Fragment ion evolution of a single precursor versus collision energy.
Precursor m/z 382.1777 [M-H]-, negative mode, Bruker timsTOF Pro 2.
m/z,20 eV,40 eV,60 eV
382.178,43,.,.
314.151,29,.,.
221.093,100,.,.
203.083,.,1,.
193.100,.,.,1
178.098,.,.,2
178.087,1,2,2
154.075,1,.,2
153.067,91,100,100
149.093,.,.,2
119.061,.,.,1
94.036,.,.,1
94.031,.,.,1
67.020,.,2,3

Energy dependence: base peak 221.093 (C11H13N2O3-) at low CE -> 153.067 (C7H9N2O2-) at high CE.
Label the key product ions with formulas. 314.151 C17H20N3O3-, 221.093 C11H13N2O3-, 153.067 C7H9N2O2-
Formula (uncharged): C21H25N3O4
Canonical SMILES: c1coc(C(=O)N2CCCCC2C(=O)NCc2ccc(C(=O)NCC)cc2)c1
